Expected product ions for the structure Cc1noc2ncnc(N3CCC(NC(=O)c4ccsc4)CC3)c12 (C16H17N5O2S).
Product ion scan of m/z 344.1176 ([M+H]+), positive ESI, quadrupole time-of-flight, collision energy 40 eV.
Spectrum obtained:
# <5%
104.0501 / 173.0722 / 185.0594 / 188.0828 [C10H10N3O+]
# 5-30%
80.0141 / 80.0503 [C5H6N+] / 107.0252 / 116.0504 / 131.0616 / 132.0454 / 143.0613 / 159.0563 / 163.0625 [C7H7N4O+] / 168.0563 / 174.0673 [C9H8N3O+] / 187.0660 / 189.0786 [C9H9N4O+] / 217.1091 [C11H13N4O+]
# >30%
110.9908 [C5H3OS+] / 186.0670 [C10H8N3O+]
CCS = 181.1
